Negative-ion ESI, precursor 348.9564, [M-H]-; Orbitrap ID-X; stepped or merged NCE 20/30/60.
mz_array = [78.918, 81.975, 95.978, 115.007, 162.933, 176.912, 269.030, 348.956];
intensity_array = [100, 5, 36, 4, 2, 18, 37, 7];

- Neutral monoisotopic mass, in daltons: 349.9649
- Which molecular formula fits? C10H9BrF2N4OS
- Annotate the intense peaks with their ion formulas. 269.030 C10H7F2N4OS-; 95.978 C3N2S-; 78.918 Br-
- Identity: N-(5-bromo-1,3-thiazol-2-yl)-2-[3-(difluoromethyl)-5-methyl-1H-pyrazol-1-yl]acetamide
- Please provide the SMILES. Cc1cc(C(F)F)nn1CC(=O)Nc1ncc(Br)s1
